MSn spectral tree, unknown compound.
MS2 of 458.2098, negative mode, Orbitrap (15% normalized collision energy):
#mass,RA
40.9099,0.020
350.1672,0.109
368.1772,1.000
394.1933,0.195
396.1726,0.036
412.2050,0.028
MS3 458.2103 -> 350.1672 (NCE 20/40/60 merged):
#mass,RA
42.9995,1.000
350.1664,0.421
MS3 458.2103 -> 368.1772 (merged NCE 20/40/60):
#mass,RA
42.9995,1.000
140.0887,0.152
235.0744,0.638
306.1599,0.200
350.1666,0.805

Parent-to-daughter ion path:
C22H29BN3O7- -(C3H8O4)-> C19H21BN3O3-
C22H29BN3O7- -(C3H6O3)-> C19H23BN3O4-
{"adduct": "[M+HCOO]-", "formula": "C21H28BN3O5", "class": "Organic acids and derivatives > Carboxylic acids and derivatives > Amino acids, peptides, and analogues", "name": "Delanzomib", "smiles": "CC(C)CC(NC(=O)C(NC(=O)c1cccc(-c2ccccc2)n1)C(C)O)B(O)O"}
